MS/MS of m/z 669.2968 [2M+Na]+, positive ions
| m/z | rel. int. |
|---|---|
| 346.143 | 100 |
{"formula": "C17H22FNO4", "rdbe": "7", "instrument": "Bruker timsTOF Pro 2", "collision_energy": "40 eV", "ccs": "238.6"}
